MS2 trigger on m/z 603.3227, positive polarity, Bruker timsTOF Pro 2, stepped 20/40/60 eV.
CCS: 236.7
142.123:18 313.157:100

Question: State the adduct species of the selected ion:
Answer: [2M+Na]+
Question: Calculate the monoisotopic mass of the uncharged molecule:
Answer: 290.1664
Question: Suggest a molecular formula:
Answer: C13H26N2O3S
Question: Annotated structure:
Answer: O=S(=O)(NC1CCCC1)C1CCCN(CCCO)C1
